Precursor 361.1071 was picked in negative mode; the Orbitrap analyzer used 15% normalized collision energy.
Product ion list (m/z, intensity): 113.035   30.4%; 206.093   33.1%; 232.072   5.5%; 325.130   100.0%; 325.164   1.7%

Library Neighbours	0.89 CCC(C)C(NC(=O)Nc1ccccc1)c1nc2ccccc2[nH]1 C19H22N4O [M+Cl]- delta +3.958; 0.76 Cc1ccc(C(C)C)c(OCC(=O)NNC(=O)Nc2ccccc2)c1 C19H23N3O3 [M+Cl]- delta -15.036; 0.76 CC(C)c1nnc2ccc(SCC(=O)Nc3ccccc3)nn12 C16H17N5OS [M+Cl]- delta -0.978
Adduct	[M+Cl]-
Neutral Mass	326.1379
Formula	C17H18N4O3
Neutral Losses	ClH (hydrogen chloride) to 325.130
Smiles	O=C(CCC(=O)Nc1ccccc1)NNC(=O)Nc1ccccc1
